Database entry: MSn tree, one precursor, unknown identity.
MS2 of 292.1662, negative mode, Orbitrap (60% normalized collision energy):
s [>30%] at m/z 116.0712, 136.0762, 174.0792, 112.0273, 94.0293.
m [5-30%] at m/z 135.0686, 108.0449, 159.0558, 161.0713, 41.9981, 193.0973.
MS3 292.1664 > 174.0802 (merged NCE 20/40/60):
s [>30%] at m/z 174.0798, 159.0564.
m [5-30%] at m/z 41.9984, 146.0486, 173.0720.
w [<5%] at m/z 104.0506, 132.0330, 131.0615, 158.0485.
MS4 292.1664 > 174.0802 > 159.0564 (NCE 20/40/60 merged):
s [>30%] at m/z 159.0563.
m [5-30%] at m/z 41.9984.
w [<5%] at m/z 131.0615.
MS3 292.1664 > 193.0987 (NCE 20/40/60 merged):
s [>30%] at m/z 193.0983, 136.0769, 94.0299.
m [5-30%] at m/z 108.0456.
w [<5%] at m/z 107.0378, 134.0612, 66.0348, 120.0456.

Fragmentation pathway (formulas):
C15H22N3O3- -(C5H12NO2)-> C10H10N2O- -(CH3)-> C9H7N2O-
C15H22N3O3- -(C5H9NO)-> C10H13N2O2-
Q: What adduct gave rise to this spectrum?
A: [M-H]-
Q: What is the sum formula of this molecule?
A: C15H23N3O3
Q: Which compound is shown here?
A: (2S)-N,3-dimethyl-2-{[2-oxo-6-(propan-2-yl)-1,2-dihydropyridin-3-yl]formamido}butanamide
Q: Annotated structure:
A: CNC(=O)C(NC(=O)c1ccc(C(C)C)[nH]c1=O)C(C)C
